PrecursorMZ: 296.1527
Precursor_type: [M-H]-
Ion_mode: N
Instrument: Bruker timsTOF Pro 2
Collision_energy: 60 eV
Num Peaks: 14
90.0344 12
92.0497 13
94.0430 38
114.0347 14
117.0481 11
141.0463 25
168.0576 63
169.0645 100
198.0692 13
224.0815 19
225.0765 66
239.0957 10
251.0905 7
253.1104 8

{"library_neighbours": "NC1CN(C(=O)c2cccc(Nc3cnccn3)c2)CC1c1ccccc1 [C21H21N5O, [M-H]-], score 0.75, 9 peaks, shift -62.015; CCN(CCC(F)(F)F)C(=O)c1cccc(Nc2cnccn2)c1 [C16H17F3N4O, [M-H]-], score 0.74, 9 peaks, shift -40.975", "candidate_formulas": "C13H28FNOS2 (+1.1 ppm), C8H21ClFN9 (+2.5 ppm), C16H19N5O (+3.4 ppm), C11H19F4N5 (+7.8 ppm), C13H29ClNO2P (-8.3 ppm); 19 CHNOPSFCl formulas within 10 ppm", "formula": "C16H19N5O", "smiles": "CC1CNCCN1C(=O)c1cccc(Nc2cnccn2)c1", "name": "N-[3-(2-methylpiperazine-1-carbonyl)phenyl]pyrazin-2-amine"}
